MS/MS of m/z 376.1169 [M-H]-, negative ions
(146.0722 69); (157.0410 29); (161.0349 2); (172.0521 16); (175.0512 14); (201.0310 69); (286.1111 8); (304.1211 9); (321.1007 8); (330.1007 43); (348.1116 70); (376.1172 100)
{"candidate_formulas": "C18H15N7O3 (+1.4 ppm), C15H21F6NOS (-1.7 ppm), C17H19N3O7 (+5.0 ppm); 108 CHNOPSFCl formulas within 10 ppm", "formula": "C18H15N7O3", "fragments": "201.0310 C10H5N2O3-, 172.0521 C9H6N3O-, 157.0410 C9H5N2O-", "smiles": "c1ccc2c(=O)n(CC(=O)Nc3ccc(C)c(-n4cnnn4)c3)c(=O)[nH]c2c1", "instrument": "Bruker timsTOF Pro 2", "collision_energy": "20 eV", "ccs": "191.4"}
